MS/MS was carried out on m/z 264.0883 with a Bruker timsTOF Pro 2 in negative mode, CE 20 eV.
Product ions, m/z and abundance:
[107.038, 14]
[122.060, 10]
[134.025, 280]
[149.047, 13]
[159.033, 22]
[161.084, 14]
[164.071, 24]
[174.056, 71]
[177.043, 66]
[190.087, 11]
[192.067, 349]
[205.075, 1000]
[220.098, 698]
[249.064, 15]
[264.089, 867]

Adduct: [M-H]-
Formula: C13H15NO5
Smiles: COc1ccc(NC(=O)C2CCCO2)c(C(=O)O)c1
Name: 5-methoxy-2-[(2S)-oxolane-2-amido]benzoic acid
